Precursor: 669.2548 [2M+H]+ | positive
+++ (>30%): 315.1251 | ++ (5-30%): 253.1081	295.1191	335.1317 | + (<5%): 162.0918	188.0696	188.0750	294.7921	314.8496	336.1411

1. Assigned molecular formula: C16H16F2N4O2
2. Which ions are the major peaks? 335.1317 C16H17F2N4O2+, 315.1251 C16H16FN4O2+, 295.1191 C16H15N4O2+
3. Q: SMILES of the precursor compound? CC(=O)N1CCc2cc(C(=O)Nc3c(C(F)F)n[nH]c3C)ccc21
4. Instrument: Bruker timsTOF Pro 2
5. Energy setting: 40 eV
6. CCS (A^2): 234.0
